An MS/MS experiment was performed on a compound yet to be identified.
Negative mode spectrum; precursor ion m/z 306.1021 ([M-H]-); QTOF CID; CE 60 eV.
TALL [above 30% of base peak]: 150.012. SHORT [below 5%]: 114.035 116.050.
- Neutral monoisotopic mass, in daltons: 307.1088
- Which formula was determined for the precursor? C15H17ClN3O2-
- Write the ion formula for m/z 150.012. C8H5ClN-
- Top-ranked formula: C15H18ClN3O2
- What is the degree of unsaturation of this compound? 8
- Deduced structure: CCN1CC(NC(=O)N2Cc3ccc(Cl)cc3C2)CC1=O
